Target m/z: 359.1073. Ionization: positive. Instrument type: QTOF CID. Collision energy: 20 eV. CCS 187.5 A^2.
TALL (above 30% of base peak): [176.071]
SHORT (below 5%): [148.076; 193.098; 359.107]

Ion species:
[M+H]+
What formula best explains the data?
C18H18N2O4S
Compound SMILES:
CCC(=O)Nc1cccc(C(=O)NC2CS(=O)(=O)c3ccccc32)c1
What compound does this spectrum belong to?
N-(1,1-dioxo-2,3-dihydro-1lambda6-benzothiophen-3-yl)-3-propanamidobenzamide
